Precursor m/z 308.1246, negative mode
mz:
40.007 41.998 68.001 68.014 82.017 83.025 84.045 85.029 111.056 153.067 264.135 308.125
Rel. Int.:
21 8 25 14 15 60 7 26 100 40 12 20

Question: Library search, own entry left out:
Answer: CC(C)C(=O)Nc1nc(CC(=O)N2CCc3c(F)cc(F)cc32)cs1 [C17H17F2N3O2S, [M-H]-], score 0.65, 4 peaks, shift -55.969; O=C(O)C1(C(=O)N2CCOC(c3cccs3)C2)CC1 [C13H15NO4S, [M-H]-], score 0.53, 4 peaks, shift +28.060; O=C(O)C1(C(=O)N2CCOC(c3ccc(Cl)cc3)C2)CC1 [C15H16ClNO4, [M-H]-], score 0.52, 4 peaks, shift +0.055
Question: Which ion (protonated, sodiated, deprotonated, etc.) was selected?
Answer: [M-H]-
Question: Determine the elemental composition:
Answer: C14H19N3O5
Question: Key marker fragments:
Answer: 41.998 = cyanate
Question: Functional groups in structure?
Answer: carboxylic acid, amide, morpholine
Question: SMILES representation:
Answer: CC(C)c1nc(C2CN(C(=O)C3(C(=O)O)CC3)CCO2)no1
Question: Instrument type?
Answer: Orbitrap ID-X, MSn scans merged into one pseudo-MS2
Question: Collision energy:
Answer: NCE 15/20/40/60 merged
